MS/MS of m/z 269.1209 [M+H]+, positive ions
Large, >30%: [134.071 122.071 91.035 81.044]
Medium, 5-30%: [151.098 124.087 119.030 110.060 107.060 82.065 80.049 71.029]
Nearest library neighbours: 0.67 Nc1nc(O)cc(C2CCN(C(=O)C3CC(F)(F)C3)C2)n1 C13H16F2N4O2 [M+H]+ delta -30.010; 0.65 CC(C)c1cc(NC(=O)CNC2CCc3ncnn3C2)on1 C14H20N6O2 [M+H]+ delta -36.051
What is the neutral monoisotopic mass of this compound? 268.1136
Proposed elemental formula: C12H14F2N4O
Major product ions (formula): 134.071 C7H8N3+, 122.071 C6H8N3+, 91.035 C4H5F2+
Candidate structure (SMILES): Nc1ncc2c(n1)CCN(C(=O)C1CC1C(F)F)C2
Which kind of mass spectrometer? Orbitrap ID-X
Collision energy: NCE 60%
